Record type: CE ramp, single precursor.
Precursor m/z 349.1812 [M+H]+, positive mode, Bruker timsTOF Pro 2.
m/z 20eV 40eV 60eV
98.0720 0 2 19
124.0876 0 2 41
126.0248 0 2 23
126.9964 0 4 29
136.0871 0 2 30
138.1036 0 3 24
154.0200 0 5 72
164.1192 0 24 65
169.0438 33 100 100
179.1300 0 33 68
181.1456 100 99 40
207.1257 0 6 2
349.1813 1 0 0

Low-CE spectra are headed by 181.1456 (C9H17N4+); high-CE spectra are headed by 169.0438 (C7H9N2OS+).
- Formula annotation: C16H24N6OS
- Elucidated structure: C1(c2n[nH]c(CC)n2)CCN(C(=O)Nc2ncc(C(C)C)s2)CC1
